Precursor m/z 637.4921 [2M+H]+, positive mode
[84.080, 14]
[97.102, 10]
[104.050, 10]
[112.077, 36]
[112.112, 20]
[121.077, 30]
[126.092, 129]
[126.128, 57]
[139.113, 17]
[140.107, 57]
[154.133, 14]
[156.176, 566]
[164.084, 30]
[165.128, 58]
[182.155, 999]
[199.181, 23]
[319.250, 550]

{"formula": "C18H30N4O", "precursor_ion": "C36H61N8O2+", "smiles": "CCC1(CC)CCCN(C(=O)NC2CCc3[nH]ncc3C2)CC1", "instrument": "Bruker timsTOF Pro 2", "collision_energy": "60 eV", "ccs": "264.1"}
